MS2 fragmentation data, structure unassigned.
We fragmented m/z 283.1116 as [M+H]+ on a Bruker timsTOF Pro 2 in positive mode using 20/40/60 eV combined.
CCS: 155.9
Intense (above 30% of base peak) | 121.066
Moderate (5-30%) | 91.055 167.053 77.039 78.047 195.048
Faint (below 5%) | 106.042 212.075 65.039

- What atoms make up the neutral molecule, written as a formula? C13H18N2O3S
- Give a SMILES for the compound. CCNC(=O)NC(=O)CSCc1cccc(OC)c1
